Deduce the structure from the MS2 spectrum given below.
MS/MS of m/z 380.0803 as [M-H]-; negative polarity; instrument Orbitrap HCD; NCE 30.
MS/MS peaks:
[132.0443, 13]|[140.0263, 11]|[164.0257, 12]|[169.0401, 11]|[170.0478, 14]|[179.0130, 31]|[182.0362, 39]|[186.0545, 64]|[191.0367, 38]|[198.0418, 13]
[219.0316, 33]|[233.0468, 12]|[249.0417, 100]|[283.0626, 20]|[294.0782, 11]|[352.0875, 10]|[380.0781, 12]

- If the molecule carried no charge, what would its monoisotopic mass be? 381.0880
- What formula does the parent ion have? C20H15ClN3O3-
- What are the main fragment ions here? 283.0626 C16H12ClN2O-, 249.0417 C12H10ClN2O2-, 219.0316 C11H8ClN2O-, 191.0367 C10H8ClN2-, 186.0545 C11H8NO2-
- Write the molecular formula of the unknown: C20H16ClN3O3
- RDBE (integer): 14
- Top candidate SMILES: CC(=O)C1=NN(c2cccc(Cl)c2C)C2C(=O)N(c3ccccc3)C(=O)C12
- What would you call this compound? 3-acetyl-1-(3-chloro-2-methylphenyl)-5-phenyl-3a,6a-dihydropyrrolo[3,4-c]pyrazole-4,6(1H,5H)-dione
